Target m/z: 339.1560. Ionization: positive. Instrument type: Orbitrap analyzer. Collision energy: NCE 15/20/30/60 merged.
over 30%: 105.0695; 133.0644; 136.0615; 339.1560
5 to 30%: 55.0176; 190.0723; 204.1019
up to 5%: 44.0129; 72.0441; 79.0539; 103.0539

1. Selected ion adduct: [M+H]+
2. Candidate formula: C17H18N6O2
3. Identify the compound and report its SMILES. n1(CCC(=O)NC2COc3ccccc3C2)cnc2c(N)ncnc21
